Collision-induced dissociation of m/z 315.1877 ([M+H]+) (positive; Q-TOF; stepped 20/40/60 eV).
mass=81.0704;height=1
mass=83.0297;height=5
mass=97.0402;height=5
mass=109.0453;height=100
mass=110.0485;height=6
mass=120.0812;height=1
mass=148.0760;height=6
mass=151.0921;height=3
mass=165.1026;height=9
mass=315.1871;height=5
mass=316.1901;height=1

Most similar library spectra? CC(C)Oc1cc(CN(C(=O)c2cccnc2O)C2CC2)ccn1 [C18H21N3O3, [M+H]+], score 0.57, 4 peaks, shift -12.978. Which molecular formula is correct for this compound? C19H23FN2O. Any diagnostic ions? 109.0453 = fluorobenzyl. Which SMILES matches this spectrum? CCC(Cc1ccc(F)cc1)NC(=O)C1(C#N)CC12CCCC2.
